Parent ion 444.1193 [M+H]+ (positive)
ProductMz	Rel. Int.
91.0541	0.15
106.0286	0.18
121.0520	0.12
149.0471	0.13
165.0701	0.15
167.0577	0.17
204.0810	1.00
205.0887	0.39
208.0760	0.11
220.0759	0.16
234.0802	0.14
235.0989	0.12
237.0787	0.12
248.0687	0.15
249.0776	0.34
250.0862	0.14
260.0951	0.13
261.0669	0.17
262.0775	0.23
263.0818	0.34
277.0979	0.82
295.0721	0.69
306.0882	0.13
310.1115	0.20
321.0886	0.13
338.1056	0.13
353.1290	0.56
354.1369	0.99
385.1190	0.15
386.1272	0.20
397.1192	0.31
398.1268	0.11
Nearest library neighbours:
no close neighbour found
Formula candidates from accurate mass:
C16H19ClFN7O5 (0.0 ppm), C24H17N3O6 (+0.7 ppm), C17H14F5N7O2 (-2.0 ppm); 135 CHNOPSFCl formulas within 5 ppm
Which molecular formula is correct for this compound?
C24H17N3O6
Fragmentation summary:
354.1369 C23H18N2O2+; 353.1290 C23H17N2O2+; 295.0721 C16H11N2O4+; 277.0979 C17H13N2O2+; 263.0818 C16H11N2O2+
Note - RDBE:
18
Identify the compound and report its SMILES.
COc1ccc2nc(C=Cc3cccc([N+](=O)[O-])c3)n(-c3ccc(C(=O)O)cc3)c(=O)c2c1
Molecule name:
QNZ46
MS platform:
Orbitrap ID-X
CE:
60% (normalized)
